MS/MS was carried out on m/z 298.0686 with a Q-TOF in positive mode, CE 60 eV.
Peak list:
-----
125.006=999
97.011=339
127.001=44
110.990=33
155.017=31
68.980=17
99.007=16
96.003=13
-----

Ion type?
[M+H]+
Uncharged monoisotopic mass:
297.0606
Which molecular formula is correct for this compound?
C12H15N3O2S2
Label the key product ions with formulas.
155.017 C7H7O2S+, 125.006 C6H5OS+, 110.990 C5H3OS+, 97.011 C5H5S+
Detected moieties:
ester, methoxy, thioether, thiophene
Compound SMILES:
CCc1nnc(SCc2ccsc2C(=O)OC)n1C
State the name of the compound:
methyl 3-{[(5-ethyl-4-methyl-4H-1,2,4-triazol-3-yl)sulfanyl]methyl}thiophene-2-carboxylate
